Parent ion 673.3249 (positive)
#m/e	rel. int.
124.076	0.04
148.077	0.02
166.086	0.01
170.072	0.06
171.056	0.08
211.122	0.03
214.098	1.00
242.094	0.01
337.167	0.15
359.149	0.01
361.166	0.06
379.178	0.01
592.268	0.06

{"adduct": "[2M+H]+", "formula": "C19H20N4O2", "precursor_ion": "C38H41N8O4+", "name": "3-(1-methyl-1H-pyrrol-2-yl)-4-(1-phenyl-1H-pyrazole-3-carbonyl)morpholine", "smiles": "Cn1cccc1C1COCCN1C(=O)c1ccn(-c2ccccc2)n1", "instrument": "Bruker timsTOF Pro 2", "collision_energy": "stepped 20/40/60 eV", "ccs": "256.5"}
